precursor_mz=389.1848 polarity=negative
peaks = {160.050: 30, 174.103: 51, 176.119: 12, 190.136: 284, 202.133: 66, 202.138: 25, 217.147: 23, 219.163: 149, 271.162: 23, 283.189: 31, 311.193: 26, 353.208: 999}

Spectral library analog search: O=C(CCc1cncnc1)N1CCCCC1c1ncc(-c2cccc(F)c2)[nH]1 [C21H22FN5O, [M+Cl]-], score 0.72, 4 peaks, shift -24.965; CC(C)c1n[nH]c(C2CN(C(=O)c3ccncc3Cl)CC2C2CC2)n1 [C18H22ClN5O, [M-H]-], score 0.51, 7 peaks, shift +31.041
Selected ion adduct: [M+Cl]-
Which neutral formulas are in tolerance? C13H31ClN6O3 (+2.2 ppm), C19H26N6O (-4.0 ppm), C16H27FN6O2 (-7.2 ppm), C15H34N2O5S (-9.7 ppm), C19H28F2N2O2 (+9.9 ppm); 35 CHNOPSFCl formulas within 10 ppm
Write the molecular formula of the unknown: C19H26N6O
Suggested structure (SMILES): CC(C)c1n[nH]c(C2CN(C(=O)c3cncnc3CC)CC2C2CC2)n1
Instrument: Bruker timsTOF Pro 2
CE: 40 eV
CCS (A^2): 282.0
